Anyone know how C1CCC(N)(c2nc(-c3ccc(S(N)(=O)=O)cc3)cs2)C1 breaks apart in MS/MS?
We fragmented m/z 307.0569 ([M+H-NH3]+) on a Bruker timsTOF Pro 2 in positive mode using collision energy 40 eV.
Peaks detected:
133.0119 (7) C8H5S+, 134.0195 (31) C8H6S+, 160.0224 (12) C9H6NS+, 161.0304 (36) C9H7NS+,
162.0379 (36) C9H8NS+, 175.0478 (4), 192.0805 (4), 193.0891 (6),
194.0961 (14), 199.0444 (3) C12H9NS+, 212.0532 (54) C13H10NS+, 212.9918 (15),
225.0604 (9) C14H11NS+, 226.0688 (75) C14H12NS+, 227.0773 (100) C14H13NS+, 241.0104 (14) C9H9N2O2S2+,
253.0109 (6) C10H9N2O2S2+, 279.0251 (7) C12H11N2O2S2+, 305.0421 (10), 307.0590 (32) C14H15N2O2S2+
